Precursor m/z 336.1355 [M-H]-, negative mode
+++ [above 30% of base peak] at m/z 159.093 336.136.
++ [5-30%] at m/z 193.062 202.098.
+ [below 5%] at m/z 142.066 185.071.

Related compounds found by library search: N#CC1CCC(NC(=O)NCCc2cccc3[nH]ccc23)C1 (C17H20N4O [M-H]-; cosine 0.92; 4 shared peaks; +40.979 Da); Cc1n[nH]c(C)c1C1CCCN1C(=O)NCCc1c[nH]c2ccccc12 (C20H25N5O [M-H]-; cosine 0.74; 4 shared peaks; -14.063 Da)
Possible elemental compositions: C19H19N3O3 (+0.4 ppm), C11H20F5N3O3 (+0.9 ppm), C13H25Cl2N5O (-2.5 ppm), C13H20N7O2P (+3.5 ppm), C8H22ClF2N7O3 (-3.8 ppm); 51 CHNOPSFCl formulas within 10 ppm
Top-ranked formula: C19H19N3O3
Putative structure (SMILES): O=C(NCCc1c[nH]c2ccccc12)NCc1ccc2c(c1)OCO2
Which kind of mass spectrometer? Bruker timsTOF Pro 2
Which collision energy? 20 eV
Collision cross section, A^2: 177.3
